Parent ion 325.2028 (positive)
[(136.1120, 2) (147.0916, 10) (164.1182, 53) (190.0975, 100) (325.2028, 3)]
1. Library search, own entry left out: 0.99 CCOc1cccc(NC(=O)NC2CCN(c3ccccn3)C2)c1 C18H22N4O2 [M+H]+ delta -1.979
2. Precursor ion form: [M+H]+
3. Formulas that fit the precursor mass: C19H24N4O (+1.6 ppm), C15H29FO6 (+2.2 ppm), C18H29ClN2O (-4.1 ppm); 12 CHNOPSFCl formulas within 5 ppm
4. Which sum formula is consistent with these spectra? C19H24N4O
5. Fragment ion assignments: 190.0975 C10H12N3O+; 164.1182 C9H14N3+; 147.0916 C9H11N2+
6. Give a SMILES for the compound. O=C(NCCCc1ccccc1)NC1CCN(c2ccccn2)C1
7. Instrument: Orbitrap ID-X
8. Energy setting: NCE 30%
